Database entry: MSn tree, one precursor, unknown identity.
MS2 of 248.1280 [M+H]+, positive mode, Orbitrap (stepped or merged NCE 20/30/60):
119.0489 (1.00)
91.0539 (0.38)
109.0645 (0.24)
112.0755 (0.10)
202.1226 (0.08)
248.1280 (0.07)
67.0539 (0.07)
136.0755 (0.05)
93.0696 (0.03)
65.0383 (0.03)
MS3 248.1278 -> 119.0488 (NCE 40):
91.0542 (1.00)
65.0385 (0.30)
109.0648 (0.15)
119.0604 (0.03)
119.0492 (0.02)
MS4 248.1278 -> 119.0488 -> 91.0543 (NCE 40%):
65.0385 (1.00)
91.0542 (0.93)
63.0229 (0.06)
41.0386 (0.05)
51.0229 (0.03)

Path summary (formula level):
C14H18NO3+ -(C6H11NO2)-> C8H7O+ -(CO)-> C7H7+
What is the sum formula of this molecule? C14H17NO3
Name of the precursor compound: 3-(3-methylbenzamido)cyclopentane-1-carboxylic acid
Proposed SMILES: Cc1cccc(C(=O)NC2CCC(C(=O)O)C2)c1
